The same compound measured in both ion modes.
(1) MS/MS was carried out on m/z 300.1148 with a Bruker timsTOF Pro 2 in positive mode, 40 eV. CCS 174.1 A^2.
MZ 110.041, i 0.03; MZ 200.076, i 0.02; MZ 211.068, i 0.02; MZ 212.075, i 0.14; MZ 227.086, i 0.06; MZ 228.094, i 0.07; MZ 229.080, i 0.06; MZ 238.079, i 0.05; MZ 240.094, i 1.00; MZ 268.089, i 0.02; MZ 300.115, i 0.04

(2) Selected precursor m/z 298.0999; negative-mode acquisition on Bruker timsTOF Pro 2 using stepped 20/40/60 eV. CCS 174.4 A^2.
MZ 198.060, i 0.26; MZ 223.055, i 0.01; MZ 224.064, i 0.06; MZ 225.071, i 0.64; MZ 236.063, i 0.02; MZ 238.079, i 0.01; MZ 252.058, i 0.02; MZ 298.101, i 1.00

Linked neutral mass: 299.1075 from 300.1148 as [M+H]+; 299.1072 from 298.0999 as [M-H]-
Q: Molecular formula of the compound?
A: C16H14FN3O2
Q: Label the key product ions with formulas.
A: from the [M-H]- precursor, 224.064 C13H7FN3-
Q: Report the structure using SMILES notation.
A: COCC(=O)Nc1ccc(-c2nc3cc(F)ccc3[nH]2)cc1
